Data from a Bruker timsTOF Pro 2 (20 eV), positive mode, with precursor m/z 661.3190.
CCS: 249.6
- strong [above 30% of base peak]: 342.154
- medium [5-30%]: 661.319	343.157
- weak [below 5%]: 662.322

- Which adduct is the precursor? [2M+Na]+
- MolecularFormula: C15H21N5O3
- MS2 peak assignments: 342.154 C15H21N5NaO3+
- In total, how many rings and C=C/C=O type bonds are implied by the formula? 8
